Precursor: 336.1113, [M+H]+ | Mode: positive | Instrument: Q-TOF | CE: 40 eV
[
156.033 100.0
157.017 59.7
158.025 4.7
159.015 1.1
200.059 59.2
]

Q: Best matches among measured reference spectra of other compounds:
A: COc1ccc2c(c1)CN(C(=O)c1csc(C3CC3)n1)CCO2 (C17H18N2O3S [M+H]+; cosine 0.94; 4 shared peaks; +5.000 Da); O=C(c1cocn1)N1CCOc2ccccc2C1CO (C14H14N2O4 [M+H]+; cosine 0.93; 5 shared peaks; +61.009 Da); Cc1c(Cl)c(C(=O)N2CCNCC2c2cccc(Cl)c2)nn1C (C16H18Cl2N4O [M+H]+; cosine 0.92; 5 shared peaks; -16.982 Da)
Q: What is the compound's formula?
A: C16H18ClN3O3
Q: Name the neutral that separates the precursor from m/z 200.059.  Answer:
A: C8H8O2
Q: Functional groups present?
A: amide, methoxy, benzene ring, pyrazole, aryl chloride
Q: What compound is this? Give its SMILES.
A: COc1ccc2c(c1)CN(C(=O)c1nn(C)c(C)c1Cl)CCO2
